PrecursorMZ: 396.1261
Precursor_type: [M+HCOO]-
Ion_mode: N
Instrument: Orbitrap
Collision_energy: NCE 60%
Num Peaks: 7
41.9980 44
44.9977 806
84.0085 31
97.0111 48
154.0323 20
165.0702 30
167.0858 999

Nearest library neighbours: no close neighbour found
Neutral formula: C21H21NO2S
Peak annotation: 167.0858 C13H11-; 165.0702 C13H9-; 97.0111 C5H5S-; 84.0085 C3H2NO2-; 41.9980 CNO-
Any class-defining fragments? 41.9980 = cyanate
Unsaturation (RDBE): 12
Structural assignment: c1(C(C(=O)NCC(O)c2sccc2C)c2ccccc2)ccccc1
